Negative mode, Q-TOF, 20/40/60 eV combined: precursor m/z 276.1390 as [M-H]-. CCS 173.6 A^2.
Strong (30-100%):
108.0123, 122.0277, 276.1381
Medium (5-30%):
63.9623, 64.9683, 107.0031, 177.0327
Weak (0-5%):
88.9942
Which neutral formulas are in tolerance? C11H20F5NO (-0.8 ppm), C11H23N3O3S (+1.0 ppm), C19H19NO (-1.4 ppm), C13H24ClNO3 (+6.5 ppm), C11H20FN3O4 (+9.0 ppm); 14 CHNOPSFCl formulas within 10 ppm
What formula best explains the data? C11H23N3O3S
Structure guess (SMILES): CCNS(=O)(=O)CCNC(=O)N(C)CC1CCC1
Annotated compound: 1-(cyclobutylmethyl)-3-[2-(ethylsulfamoyl)ethyl]-1-methylurea
